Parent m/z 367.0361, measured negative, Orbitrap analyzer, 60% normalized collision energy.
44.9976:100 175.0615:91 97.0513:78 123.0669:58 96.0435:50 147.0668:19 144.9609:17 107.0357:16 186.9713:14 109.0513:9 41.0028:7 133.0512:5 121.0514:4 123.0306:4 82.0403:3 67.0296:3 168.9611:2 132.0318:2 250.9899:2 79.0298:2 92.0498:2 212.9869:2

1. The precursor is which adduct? [M+HCOO]-
2. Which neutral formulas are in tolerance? C9H17ClFO7P (-1.7 ppm), C10H17Cl2FO6 (-2.3 ppm), C14H12Cl2N4O (-2.9 ppm); 57 CHNOPSFCl formulas within 5 ppm
3. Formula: C14H12Cl2N4O
4. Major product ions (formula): 175.0615 C8H7N4O-; 147.0668 C7H7N4-; 144.9609 C6H3Cl2-; 97.0513 C3H5N4-; 96.0435 C3H4N4-
5. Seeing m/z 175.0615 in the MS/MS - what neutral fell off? C7H6Cl2O2
6. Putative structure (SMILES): C(Nc1n[nH]c(C)n1)c1ccc(-c2cc(Cl)cc(Cl)c2)o1
